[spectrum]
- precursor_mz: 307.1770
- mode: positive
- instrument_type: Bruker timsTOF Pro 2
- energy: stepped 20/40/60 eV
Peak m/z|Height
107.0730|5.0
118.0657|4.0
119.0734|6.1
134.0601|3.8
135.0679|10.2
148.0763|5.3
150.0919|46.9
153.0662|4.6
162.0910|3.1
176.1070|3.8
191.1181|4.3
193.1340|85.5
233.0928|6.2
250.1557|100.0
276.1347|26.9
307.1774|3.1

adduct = [M+H]+
formula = C15H22N4O3
smiles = CNC(=O)NCC(=O)N1CCN(c2cccc(OC)c2)CC1
